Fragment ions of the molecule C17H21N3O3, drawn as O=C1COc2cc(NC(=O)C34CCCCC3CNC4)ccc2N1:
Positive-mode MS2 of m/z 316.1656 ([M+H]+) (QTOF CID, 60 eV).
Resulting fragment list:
Mass | INTENSITY | Annotation
67.055 | 38 | C5H7+
77.039 | 57 | C6H5+
79.054 | 169 | C6H7+
81.070 | 168 | C6H9+
82.065 | 29 | C5H8N+
91.054 | 104 | C7H7+
93.070 | 112 | C7H9+
95.086 | 999 | C7H11+
105.070 | 33 | C8H9+
107.086 | 68 | C8H11+
122.097 | 34 | C8H12N+
124.113 | 552 | C8H14N+
Collision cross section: 184.1
